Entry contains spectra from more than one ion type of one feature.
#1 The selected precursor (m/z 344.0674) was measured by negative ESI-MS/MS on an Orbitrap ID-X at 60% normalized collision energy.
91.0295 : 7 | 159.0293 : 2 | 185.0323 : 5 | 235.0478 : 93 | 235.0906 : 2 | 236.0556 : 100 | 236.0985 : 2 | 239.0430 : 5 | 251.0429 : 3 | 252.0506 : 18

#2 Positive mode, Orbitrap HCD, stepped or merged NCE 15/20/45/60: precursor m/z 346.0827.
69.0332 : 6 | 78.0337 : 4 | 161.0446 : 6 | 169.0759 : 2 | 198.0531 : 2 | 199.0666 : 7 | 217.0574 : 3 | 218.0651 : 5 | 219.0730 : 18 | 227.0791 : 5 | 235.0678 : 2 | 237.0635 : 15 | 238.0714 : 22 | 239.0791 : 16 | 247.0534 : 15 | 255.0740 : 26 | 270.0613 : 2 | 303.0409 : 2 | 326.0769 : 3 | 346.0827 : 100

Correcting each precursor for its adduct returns 345.0747 from 344.0674 as [M-H]-, 345.0754 from 346.0827 as [M+H]+.
Q: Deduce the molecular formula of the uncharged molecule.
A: C14H14F3N3O2S
Q: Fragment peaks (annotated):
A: from the [M+H]+ precursor, 247.0534 C12H11N2O2S+, 239.0791 C12H10F3N2+, 237.0635 C12H8F3N2+, 219.0730 C12H9F2N2+, 199.0666 C12H8FN2+
Q: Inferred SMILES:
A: CN(C)S(=O)(=O)c1ccc(Nc2cccc(C(F)(F)F)c2)nc1
